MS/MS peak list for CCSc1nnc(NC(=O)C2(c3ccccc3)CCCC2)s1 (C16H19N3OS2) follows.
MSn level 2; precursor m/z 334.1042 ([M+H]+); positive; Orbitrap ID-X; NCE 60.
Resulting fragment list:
**+++ (>30%)** 91.054,145.101
**++ (5-30%)** 67.054,133.984,162.015
